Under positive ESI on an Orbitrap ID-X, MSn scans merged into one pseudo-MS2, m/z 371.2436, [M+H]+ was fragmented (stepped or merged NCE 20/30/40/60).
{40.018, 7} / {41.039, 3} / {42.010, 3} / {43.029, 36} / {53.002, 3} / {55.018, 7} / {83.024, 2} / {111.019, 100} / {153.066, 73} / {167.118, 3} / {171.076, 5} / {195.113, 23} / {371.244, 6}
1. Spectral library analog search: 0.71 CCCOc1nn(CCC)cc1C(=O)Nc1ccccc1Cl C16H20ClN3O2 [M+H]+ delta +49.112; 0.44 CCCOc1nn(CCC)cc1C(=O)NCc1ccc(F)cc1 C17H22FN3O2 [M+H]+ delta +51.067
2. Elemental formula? C21H30N4O2
3. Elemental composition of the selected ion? C21H31N4O2+
4. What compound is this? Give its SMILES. CCCOc1nn(CCC)cc1C(=O)N1CCN(Cc2ccccc2)CC1
